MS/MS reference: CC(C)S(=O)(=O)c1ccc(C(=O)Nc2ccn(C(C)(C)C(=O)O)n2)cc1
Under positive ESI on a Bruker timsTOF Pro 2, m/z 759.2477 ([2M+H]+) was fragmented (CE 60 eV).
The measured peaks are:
{"MZ": [252.044,294.090,316.111,334.122,362.117,380.128], "int": [135,337,67,999,103,782]}
CCS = 262.8
